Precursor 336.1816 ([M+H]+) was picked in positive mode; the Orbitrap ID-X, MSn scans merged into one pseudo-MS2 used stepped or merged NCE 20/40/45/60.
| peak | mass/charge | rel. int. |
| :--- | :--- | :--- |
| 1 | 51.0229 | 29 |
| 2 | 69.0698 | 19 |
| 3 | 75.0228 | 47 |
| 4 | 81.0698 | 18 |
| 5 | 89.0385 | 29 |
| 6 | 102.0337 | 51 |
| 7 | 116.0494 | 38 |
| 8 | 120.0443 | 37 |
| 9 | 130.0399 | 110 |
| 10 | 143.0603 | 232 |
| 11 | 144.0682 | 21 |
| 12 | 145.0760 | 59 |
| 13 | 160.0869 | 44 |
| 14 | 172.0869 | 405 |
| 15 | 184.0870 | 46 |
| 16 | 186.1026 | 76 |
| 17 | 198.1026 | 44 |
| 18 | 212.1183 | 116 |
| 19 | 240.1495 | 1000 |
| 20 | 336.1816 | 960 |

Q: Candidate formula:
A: C19H21N5O
Q: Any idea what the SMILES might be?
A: Cc1nnc(N2CCC(COc3cnccn3)CC2)c2ccccc12
